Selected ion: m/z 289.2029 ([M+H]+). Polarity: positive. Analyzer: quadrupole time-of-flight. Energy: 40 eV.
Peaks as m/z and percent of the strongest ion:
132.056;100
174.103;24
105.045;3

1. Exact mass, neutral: 288.1950
2. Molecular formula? C16H24N4O
3. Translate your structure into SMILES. c1nc2c(cnn2C(C)C)cc1CNCC1(CCO)CC1
4. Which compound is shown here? 2-{1-[({[1-(propan-2-yl)-1H-pyrazolo[3,4-b]pyridin-5-yl]methyl}amino)methyl]cyclopropyl}ethan-1-ol
